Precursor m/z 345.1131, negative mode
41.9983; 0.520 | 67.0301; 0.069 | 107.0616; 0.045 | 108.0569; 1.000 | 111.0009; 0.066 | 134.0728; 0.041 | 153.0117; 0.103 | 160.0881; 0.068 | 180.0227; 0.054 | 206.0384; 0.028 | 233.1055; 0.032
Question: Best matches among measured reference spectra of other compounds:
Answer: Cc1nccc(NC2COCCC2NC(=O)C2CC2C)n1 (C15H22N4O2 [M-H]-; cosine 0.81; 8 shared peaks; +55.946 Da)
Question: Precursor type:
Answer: [M-H]-
Question: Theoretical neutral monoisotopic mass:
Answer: 346.1197
Question: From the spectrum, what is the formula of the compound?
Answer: C17H19ClN4O2
Question: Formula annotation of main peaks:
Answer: 153.0117 C8H6ClO-, 108.0569 C5H6N3-, 41.9983 CNO-
Question: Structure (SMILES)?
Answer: Cc1nccc(NC2COCCC2NC(=O)c2ccc(Cl)cc2)n1
Question: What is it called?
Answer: 4-chloro-N-[(3S,4S)-3-[(2-methylpyrimidin-4-yl)amino]oxan-4-yl]benzamide
Question: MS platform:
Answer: Orbitrap ID-X
Question: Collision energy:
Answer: NCE 60
